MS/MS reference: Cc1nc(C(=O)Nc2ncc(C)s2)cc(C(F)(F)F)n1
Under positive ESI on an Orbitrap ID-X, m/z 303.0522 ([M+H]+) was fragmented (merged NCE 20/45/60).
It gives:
303.0523;100 [C11H10F3N4OS+] 141.0116;64 [C5H5N2OS+] 163.0477;46 [C6H6F3N2+] 161.0321;26 [C6H4F3N2+] 73.0104;9
113.0507;4 93.0445;3 [C5H5N2+]
